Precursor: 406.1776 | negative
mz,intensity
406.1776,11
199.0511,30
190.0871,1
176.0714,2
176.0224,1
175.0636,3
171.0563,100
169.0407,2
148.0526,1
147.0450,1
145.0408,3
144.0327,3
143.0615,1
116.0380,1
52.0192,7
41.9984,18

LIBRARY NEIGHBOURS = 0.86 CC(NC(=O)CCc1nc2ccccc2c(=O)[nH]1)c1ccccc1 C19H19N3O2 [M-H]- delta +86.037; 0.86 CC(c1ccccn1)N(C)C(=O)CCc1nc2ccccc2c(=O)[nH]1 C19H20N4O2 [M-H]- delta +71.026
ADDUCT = [M-H]-
FORMULA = C23H25N3O4
FRAGMENTS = 199.0511 C11H7N2O2-; 171.0563 C10H7N2O-; 41.9984 CNO-
SMILES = COc1ccc(C2CCCN2C(=O)CCc2nc(=O)c3ccccc3[nH]2)cc1OC
INSTRUMENT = Orbitrap ID-X, MSn scans merged into one pseudo-MS2
COLLISION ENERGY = merged NCE 20/40/45/60
